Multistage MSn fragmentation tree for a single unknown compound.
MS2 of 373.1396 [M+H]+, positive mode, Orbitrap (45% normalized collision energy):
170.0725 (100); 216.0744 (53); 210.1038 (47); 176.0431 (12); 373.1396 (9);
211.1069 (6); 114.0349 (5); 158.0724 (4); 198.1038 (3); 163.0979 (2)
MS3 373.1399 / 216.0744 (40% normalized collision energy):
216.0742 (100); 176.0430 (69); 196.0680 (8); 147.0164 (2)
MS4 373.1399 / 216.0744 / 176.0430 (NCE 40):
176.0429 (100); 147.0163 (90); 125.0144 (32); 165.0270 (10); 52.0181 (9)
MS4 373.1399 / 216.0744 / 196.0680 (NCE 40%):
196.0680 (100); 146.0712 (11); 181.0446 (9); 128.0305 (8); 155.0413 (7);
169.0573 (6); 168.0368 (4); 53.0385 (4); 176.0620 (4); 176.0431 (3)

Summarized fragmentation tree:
C15H17F4N6O+, minus C6H8FN3O gives C9H9F3N3+, minus C3H4 gives C6H5F3N3+
C15H17F4N6O+, minus C6H8FN3O gives C9H9F3N3+, minus FH gives C9H8F2N3+
Q: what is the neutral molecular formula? C15H16F4N6O. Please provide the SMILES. C1(CN(C)c2nc(C)c(F)c(=O)[nH]2)CN(c2cc(C(F)(F)F)ncn2)C1.
